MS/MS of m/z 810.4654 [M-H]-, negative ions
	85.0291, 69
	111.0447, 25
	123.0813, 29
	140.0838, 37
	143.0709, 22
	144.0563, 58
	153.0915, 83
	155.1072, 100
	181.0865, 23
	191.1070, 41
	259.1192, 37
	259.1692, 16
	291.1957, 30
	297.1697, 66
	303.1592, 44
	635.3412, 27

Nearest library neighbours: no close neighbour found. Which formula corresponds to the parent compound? C43H65N5O10. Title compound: Telithromycin. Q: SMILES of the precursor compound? CCC1OC(=O)C(C)C(=O)C(C)C(OC2OC(C)CC(N(C)C)C2O)C(C)(OC)CC(C)C(=O)C(C)C2N(CCCCn3cnc(-c4cccnc4)c3)C(=O)OC12C. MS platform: Orbitrap ID-X. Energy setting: NCE 30.
